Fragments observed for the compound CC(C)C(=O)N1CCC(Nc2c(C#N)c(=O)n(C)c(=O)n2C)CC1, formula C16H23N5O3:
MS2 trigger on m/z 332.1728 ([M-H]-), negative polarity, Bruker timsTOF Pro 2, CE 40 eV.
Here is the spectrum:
64.0071 3
65.0146 2
79.0305 5
91.0304 2 C5H3N2-
179.0567 8 C7H7N4O2-
205.0728 3 C9H9N4O2-
218.1299 100
332.1741 58 C16H22N5O3-
CCS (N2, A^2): 184.9
